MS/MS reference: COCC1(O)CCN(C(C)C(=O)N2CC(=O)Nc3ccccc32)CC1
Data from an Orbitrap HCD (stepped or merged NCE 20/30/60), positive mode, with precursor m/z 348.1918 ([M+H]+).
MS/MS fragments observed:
> 30 %:
96.0807 [C6H10N+],172.1331 [C9H18NO2+],348.1914 [C18H26N3O4+]
5–30 %:
79.0541 [C6H7+],122.0964 [C8H12N+],133.0761 [C8H9N2+],154.1225 [C9H16NO+],330.1811 [C18H24N3O3+]
